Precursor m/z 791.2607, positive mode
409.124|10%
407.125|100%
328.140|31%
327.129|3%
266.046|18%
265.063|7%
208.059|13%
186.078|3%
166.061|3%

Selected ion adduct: [2M+Na]+
Which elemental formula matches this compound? C17H24N2O6S
Write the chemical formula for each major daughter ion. 407.125 C17H24N2NaO6S+; 208.059 C8H11NNaO4+
Suggested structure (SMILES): CS(=O)(=O)N(CC(=O)NC1(CC(=O)O)CCOCC1)c1ccccc1C
Which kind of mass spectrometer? Bruker timsTOF Pro 2
CE: 60 eV
Collision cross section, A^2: 270.4
